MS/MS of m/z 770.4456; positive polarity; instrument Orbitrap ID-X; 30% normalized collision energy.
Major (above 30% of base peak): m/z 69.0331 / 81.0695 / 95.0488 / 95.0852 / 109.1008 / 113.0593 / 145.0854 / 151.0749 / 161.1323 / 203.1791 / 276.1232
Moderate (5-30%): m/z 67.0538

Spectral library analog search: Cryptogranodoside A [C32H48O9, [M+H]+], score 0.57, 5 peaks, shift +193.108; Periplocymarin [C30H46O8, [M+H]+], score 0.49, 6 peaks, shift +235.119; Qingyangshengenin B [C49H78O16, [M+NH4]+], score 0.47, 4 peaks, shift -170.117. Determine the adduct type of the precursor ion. [M+H]+. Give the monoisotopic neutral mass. 769.4401. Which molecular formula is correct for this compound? C43H63NO11. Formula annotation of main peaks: 161.1323 C12H17+; 151.0749 C9H11O2+; 145.0854 C7H13O3+; 113.0593 C6H9O2+; 109.1008 C8H13+; 95.0488 C6H7O+; 81.0695 C6H9+; 69.0331 C4H5O+. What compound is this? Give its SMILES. COC1CC(OC2C(C)=CCC3CC(CC4(CCC(C)C(C5CCCCC5)O4)O3)OC(=O)C3C=C(C)C(=NO)C4OCC(=CC=CC2C)C34O)OC(C)C1O. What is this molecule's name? selamectin.
